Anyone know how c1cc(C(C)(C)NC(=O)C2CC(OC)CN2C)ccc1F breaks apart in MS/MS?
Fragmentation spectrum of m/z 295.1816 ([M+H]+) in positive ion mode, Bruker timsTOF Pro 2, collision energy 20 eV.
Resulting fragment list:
m/z 82.066; abundance 6; assignment C5H8N+
m/z 109.045; abundance 4; assignment C7H6F+
m/z 114.092; abundance 95; assignment C6H12NO+
m/z 137.077; abundance 68; assignment C9H10F+
m/z 159.114; abundance 100; assignment C7H15N2O2+
m/z 295.183; abundance 22; assignment C16H24FN2O2+
Collision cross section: 170.3
